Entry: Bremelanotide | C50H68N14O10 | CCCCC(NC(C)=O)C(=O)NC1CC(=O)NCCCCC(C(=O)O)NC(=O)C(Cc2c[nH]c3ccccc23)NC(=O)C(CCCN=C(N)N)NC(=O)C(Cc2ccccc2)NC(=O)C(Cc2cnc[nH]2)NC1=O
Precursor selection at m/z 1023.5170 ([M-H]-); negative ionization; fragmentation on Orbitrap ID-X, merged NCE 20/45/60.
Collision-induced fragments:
strong (>30%): 153.078 300.146 108.056 98.024 225.088 242.114 145.098 185.072
